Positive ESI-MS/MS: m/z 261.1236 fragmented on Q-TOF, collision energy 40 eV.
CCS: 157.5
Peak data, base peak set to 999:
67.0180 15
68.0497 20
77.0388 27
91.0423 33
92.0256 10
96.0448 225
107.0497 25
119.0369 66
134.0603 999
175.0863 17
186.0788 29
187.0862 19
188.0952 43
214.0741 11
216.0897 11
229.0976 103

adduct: [M+H]+
neutral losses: CH4O (methanol) to 229.0976
formula: C14H16N2O3
smiles: COCCc1cc(=O)[nH]c(-c2cccc(OC)c2)n1
